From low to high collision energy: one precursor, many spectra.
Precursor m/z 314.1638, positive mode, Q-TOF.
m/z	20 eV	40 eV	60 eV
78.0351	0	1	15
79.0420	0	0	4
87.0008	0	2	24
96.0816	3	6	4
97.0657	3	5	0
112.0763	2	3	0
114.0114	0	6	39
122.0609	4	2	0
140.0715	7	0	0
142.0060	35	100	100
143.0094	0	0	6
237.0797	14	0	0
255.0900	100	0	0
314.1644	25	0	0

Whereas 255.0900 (C12H16ClN2O2+) is the most intense fragment under gentle conditions, 142.0060 (C6H5ClNO+) prevails under harsh ones.
adduct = [M+H]+
formula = C15H24ClN3O2
smiles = CC(C)NC1(CO)CCN(C(=O)c2cc(Cl)cn2C)CC1
name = [1-(4-chloro-1-methyl-1H-pyrrole-2-carbonyl)-4-[(propan-2-yl)amino]piperidin-4-yl]methanol
